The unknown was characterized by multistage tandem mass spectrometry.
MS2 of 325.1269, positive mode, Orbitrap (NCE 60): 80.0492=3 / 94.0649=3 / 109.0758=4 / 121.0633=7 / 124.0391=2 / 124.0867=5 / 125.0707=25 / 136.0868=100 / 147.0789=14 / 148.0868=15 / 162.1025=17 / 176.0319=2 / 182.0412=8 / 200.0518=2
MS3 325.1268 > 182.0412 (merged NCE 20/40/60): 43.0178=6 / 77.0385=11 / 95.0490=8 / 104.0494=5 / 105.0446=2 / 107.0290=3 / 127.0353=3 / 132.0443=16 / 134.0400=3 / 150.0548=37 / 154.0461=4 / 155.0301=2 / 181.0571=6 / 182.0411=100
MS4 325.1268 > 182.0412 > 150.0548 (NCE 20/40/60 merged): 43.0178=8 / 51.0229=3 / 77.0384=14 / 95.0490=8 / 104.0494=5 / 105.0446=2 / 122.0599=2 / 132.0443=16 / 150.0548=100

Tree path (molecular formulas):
C15H16F3N4O+ -(C6H10FN3)-> C9H6F2NO+
Adduct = [M+H]+
Formula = C15H15F3N4O
Smiles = CCc1cnc(N2CC(Oc3ccnc(C(F)(F)F)c3)C2)nc1
Name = 5-ethyl-2-(3-{[2-(trifluoromethyl)pyridin-4-yl]oxy}azetidin-1-yl)pyrimidine
